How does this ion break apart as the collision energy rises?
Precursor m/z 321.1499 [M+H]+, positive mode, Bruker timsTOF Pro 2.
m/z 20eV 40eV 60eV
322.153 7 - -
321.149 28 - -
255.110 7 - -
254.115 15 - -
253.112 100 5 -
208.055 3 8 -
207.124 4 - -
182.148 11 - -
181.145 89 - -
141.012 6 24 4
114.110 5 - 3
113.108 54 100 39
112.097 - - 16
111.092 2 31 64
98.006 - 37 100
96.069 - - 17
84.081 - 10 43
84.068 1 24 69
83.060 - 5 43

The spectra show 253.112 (C11H17N4OS+) as the strongest signal at low energy, with 98.006 (C4H4NS+) taking its place at high energy.
{"formula": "C14H20N6OS", "smiles": "CCN1CCN(C(=O)NCc2cscn2)CC1c1ncc[nH]1"}
